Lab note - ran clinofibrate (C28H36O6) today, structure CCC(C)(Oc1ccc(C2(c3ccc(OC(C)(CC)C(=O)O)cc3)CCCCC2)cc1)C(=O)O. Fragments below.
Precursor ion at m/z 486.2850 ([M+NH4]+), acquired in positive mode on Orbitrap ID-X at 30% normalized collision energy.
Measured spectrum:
175.112 100 C12H15O+
275.165 16 C17H23O3+
107.049 13
83.049 11 C5H7O+
101.059 9 C5H9O2+
323.200 5 C22H27O2+
55.054 4 C4H7+
